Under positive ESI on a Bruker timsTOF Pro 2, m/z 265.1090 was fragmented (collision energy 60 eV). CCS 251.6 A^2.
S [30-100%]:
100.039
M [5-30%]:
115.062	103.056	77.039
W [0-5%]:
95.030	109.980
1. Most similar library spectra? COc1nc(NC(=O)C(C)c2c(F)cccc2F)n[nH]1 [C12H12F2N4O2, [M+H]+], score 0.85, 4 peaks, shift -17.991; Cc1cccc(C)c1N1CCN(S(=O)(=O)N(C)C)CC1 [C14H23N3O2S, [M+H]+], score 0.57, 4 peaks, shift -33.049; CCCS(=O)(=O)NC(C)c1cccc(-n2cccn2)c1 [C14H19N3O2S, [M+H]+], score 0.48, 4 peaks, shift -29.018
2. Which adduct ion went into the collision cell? [M+H]+
3. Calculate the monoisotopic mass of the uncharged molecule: 264.1023
4. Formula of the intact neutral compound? C12H13FN4O2
5. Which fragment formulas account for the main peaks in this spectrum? 115.062 C3H7N4O+; 77.039 C6H5+
6. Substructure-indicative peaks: 77.039 = phenyl
7. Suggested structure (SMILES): COc1nc(NC(=O)C(C)c2cccc(F)c2)n[nH]1
